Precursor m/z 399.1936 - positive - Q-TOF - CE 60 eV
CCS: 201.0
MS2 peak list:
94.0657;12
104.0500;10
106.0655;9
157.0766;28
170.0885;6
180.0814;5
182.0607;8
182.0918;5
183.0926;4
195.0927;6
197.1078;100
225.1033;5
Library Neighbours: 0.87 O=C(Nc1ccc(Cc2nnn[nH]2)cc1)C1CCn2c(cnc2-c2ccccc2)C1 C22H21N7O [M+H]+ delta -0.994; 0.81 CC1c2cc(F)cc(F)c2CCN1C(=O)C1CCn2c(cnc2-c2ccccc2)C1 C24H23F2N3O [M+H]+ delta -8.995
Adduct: [M+H]+
Formula: C23H22N6O
Precursor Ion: C23H23N6O+
Fragments: 197.1078 C13H13N2+; 157.0766 C10H9N2+; 94.0657 C6H8N+
Smiles: O=C(Nc1ccccc1Cn1cncn1)C1CCn2c(cnc2-c2ccccc2)C1
Name: 3-phenyl-N-{2-[(1H-1,2,4-triazol-1-yl)methyl]phenyl}-5H,6H,7H,8H-imidazo[1,5-a]pyridine-7-carboxamide
